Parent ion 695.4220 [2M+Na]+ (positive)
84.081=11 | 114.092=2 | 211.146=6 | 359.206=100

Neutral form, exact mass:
336.2161
Neutral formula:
C17H28N4O3
Determine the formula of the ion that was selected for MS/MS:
C34H56N8NaO6+
What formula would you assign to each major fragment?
359.206 C17H28N4NaO3+, 84.081 C5H10N+
Report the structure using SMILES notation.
C1(OC)CC(C(=O)N2CCCC2)N(Cc2noc(C(C)(C)C)n2)C1
Instrument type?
Bruker timsTOF Pro 2
Energy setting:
60 eV
Collision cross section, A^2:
254.1
